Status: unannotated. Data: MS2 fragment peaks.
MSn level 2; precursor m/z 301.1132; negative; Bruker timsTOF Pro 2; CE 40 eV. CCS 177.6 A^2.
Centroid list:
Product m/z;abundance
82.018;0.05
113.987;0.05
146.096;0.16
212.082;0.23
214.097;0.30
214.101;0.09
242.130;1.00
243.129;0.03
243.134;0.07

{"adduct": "[M-H]-", "formula": "C15H18N4OS", "smiles": "Cc1ccc(CN(CC(=O)Nc2nncs2)C2CC2)cc1"}
